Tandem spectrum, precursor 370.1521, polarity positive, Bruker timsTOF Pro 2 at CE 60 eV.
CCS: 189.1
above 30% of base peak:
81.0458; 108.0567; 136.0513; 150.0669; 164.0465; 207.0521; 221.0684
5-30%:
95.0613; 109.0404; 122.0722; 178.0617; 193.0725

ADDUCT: [M+H]+
FORMULA: C18H19N5O4
SMILES: Cc1cccc(C)c1NC(=O)CCc1nc2c(=O)[nH]c(=O)n(C)c2nc1O
